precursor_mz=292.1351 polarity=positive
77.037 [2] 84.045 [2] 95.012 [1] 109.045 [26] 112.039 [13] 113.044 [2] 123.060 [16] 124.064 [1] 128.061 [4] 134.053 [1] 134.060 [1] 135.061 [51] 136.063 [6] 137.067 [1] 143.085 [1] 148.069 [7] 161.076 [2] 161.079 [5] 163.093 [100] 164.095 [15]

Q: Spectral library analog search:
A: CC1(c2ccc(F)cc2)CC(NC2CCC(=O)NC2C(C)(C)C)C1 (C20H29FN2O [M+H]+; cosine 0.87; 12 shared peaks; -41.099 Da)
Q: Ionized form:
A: [M+H]+
Q: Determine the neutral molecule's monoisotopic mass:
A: 291.1271
Q: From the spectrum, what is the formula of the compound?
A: C16H18FNO3
Q: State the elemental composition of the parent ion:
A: C16H19FNO3+
Q: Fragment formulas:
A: 163.093 C11H12F+; 135.061 C9H8F+; 123.060 C8H8F+; 112.039 C5H6NO2+; 109.045 C7H6F+
Q: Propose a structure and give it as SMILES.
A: c1ccc2c(c1F)CCC(C)C2NC(=O)C1CC1C(=O)O
Q: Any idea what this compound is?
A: 2-[(5-fluoro-2-methyl-1,2,3,4-tetrahydronaphthalen-1-yl)carbamoyl]cyclopropane-1-carboxylic acid
Q: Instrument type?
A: Bruker timsTOF Pro 2
Q: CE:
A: 40 eV
Q: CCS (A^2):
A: 167.4
